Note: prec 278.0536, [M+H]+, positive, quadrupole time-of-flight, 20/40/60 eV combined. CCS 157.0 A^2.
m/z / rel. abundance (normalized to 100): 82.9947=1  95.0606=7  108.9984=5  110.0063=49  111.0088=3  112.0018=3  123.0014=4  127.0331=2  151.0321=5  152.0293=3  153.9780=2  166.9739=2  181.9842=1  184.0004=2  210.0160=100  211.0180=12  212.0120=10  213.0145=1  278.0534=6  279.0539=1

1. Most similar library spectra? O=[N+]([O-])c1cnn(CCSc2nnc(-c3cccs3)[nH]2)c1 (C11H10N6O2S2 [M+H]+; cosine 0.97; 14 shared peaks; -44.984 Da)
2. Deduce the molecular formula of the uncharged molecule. C11H11N5S2
3. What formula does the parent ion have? C11H12N5S2+
4. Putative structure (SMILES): c1csc(-c2nnc(SCCn3cccn3)[nH]2)c1
